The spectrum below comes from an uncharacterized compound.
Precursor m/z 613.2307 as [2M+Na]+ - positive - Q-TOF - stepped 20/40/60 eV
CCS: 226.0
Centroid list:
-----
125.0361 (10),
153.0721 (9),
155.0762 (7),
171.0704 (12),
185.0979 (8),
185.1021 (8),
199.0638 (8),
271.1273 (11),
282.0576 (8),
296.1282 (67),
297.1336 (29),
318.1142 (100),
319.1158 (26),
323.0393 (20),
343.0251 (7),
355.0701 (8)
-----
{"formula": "C15H18FNO4", "smiles": "CCC(Oc1ccccc1F)C(=O)N1CCCC1C(=O)O"}
